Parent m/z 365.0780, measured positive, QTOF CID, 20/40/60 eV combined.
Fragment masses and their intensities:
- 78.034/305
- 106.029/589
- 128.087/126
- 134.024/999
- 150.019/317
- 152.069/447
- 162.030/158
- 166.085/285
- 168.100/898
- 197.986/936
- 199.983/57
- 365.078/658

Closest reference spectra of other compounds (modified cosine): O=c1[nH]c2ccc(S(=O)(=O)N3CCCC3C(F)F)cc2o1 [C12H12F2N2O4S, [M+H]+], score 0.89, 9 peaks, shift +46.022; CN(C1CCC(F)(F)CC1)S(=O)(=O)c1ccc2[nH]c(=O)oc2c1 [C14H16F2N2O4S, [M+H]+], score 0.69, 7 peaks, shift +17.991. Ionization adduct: [M+H]+. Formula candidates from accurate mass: C13H18Cl2N4O4 (+0.6 ppm), C14H15F3N2O4S (+0.7 ppm), C11H14ClFN6O5 (+2.5 ppm), C10H15F3N2O9 (-6.2 ppm); 151 CHNOPSFCl formulas within 10 ppm. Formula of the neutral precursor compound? C14H15F3N2O4S. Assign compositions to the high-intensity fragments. 197.986 C7H4NO4S+, 168.100 C7H13F3N+, 166.085 C7H11F3N+, 152.069 C6H9F3N+, 128.087 C7H11FN+, 106.029 C6H4NO+. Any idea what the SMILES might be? CC1C(C(F)(F)F)CCCN1S(=O)(=O)c1ccc2[nH]c(=O)oc2c1.
